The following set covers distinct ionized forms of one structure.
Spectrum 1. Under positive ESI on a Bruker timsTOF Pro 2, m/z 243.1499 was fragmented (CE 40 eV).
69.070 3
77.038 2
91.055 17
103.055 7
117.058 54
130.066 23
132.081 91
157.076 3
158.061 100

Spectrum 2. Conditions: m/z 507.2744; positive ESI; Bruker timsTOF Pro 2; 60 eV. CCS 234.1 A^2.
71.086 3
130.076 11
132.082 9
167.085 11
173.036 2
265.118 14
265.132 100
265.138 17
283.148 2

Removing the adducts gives 242.1426 from 243.1499 as [M+H]+; 242.1426 from 507.2744 as [2M+Na]+.
Q: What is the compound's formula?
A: C15H18N2O
Q: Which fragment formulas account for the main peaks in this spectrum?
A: from the [M+H]+ precursor, 158.061 C10H8NO+; 157.076 C10H9N2+; 132.081 C9H10N+; 130.066 C9H8N+; 117.058 C8H7N+
Q: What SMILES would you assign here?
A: Cn1cc(C(=O)NC2CCCC2)c2ccccc21
